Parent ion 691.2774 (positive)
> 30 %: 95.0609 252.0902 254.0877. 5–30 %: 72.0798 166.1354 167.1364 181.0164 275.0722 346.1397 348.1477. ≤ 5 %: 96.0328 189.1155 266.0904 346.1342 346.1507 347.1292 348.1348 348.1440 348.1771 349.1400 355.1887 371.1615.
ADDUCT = [2M+H]+
NEUTRAL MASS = 345.1356
FORMULA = C17H20ClN5O
PRECURSOR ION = C34H41Cl2N10O2+
FRAGMENTS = 252.0902 C12H15ClN3O+, 181.0164 C8H6ClN2O+, 166.1354 C9H16N3+, 95.0609 C5H7N2+, 72.0798 C4H10N+
SMILES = c1cccc(Cl)c1-c1nnc(CN(CCC)Cc2c[nH]nc2C)o1
INSTRUMENT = Bruker timsTOF Pro 2
COLLISION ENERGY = 40 eV
CCS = 251.8
